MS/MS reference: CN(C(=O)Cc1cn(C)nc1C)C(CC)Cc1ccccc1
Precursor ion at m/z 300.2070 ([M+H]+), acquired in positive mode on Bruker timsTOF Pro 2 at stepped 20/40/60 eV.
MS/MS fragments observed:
68.050 7 = C4H6N+
91.054 52 = C7H7+
109.076 45 = C6H9N2+
137.071 14 = C7H9N2O+
168.114 7 = C8H14N3O+
300.208 100 = C18H26N3O+
